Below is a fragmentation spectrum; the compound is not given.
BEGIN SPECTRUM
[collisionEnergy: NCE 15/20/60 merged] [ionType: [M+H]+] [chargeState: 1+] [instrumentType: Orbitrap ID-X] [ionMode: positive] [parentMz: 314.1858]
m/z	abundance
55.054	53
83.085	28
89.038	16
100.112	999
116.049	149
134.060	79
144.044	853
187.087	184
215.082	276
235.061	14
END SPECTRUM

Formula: C18H23N3O2. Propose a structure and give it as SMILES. N1(C(=O)C(C)NC(=O)c2cc3ccccn3c2)CCCCC1C.
